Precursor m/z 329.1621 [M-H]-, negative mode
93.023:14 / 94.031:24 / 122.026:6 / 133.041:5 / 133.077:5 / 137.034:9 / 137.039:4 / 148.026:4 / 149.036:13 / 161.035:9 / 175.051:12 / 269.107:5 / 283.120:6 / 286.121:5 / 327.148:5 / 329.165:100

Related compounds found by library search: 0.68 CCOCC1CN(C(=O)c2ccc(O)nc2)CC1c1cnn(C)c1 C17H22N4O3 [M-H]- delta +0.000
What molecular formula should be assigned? C17H22N4O3
Equivalents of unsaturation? 9
Translate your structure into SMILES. CCOCC1CN(C(=O)c2cncc(O)c2)CC1c1cnn(C)c1
Instrument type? Bruker timsTOF Pro 2
Collision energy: 40 eV
CCS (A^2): 186.0
